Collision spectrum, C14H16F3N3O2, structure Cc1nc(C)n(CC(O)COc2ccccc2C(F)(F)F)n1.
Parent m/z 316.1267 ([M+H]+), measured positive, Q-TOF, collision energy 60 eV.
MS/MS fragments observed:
Tall, 30-100%: 98.0716 [C4H8N3+],110.0716 [C5H8N3+]
Medium, 5-30%: 95.0296,127.0361,138.1033,143.0309,145.0268 [C7H4F3+],149.0404
CCS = 164.2
